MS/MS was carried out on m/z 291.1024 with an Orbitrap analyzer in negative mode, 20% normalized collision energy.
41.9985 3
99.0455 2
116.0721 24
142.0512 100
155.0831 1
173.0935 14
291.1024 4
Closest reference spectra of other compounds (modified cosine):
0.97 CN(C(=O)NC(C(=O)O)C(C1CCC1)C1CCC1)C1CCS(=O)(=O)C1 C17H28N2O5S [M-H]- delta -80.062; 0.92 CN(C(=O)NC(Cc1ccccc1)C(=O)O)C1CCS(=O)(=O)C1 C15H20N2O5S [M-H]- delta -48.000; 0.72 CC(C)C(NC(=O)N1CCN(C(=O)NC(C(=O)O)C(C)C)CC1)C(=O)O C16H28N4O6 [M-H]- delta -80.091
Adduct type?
[M-H]-
Anyone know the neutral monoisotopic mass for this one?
292.1093
Empirical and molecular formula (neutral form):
C11H20N2O5S
Notable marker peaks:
41.9985 = cyanate
SMILES:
O=S1(=O)CCC(N(C)C(=O)NC(C(=O)O)C(C)C)C1
Known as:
(2R)-2-{[(1,1-dioxo-1lambda6-thiolan-3-yl)(methyl)carbamoyl]amino}-3-methylbutanoic acid
